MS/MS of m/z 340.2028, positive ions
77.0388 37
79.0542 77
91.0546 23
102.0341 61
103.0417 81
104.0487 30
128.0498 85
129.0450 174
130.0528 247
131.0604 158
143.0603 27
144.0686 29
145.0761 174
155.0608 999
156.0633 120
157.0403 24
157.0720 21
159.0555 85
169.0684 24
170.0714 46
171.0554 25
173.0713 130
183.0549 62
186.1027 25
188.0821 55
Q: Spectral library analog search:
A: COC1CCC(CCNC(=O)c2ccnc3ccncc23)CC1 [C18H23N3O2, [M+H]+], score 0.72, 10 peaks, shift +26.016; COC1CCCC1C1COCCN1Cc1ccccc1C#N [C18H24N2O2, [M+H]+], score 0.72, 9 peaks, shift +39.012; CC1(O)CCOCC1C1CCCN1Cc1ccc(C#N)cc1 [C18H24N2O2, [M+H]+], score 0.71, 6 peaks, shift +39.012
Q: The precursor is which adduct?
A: [M+H]+
Q: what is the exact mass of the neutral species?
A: 339.1947
Q: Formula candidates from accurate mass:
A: C17H26FN3O3 (-0.9 ppm), C18H30NO3P (-2.4 ppm), C20H25N3O2 (+2.5 ppm), C14H30ClN3O4 (+9.0 ppm), C18H24F3N3 (+9.7 ppm); 29 CHNOPSFCl formulas within 10 ppm
Q: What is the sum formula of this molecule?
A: C20H25N3O2
Q: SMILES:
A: CCOC1CC(N(C)C(=O)c2ccnc3ccncc23)C12CCCC2
Q: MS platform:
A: Bruker timsTOF Pro 2
Q: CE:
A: 60 eV
Q: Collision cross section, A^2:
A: 187.2
